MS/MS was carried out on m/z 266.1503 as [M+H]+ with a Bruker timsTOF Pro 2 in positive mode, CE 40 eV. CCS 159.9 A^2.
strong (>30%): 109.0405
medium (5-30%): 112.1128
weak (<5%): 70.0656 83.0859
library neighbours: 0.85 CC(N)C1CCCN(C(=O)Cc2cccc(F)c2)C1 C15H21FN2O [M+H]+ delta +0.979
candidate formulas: C13H19N3O3 (+1.4 ppm), C12H24ClNO3 (-5.5 ppm), C11H16FN7 (-7.9 ppm); 10 CHNOPSFCl formulas within 10 ppm
formula: C13H19N3O3
precursor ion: C13H20N3O3+
smiles: Cc1cc(C(=O)N2CCC(C(=O)O)(C(C)C)C2)n[nH]1
name: 1-(5-methyl-1H-pyrazole-3-carbonyl)-3-(propan-2-yl)pyrrolidine-3-carboxylic acid
